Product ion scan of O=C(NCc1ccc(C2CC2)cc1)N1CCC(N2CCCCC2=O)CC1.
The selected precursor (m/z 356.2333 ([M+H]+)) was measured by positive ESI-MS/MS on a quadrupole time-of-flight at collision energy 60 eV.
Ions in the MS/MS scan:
- Dominant: 91.055 115.055 116.062 131.086
- Intermediate: 100.076 110.097 129.070 138.092
CCS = 191.4
